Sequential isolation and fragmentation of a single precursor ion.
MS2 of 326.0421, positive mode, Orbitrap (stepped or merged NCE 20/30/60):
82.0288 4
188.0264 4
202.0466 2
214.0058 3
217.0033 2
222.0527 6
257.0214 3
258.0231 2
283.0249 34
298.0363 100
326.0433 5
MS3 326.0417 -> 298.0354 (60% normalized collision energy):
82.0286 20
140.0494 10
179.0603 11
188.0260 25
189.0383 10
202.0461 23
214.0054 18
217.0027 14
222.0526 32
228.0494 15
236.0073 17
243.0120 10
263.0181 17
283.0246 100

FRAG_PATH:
C13H8ClF3N5+ -(N2)-> C13H8ClF3N3+
Question: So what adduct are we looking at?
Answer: [M+H]+
Question: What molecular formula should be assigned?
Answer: C13H7ClF3N5
Question: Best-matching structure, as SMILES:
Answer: FC(F)(F)c1cc(-c2cncc(-c3nn[nH]n3)c2)ccc1Cl
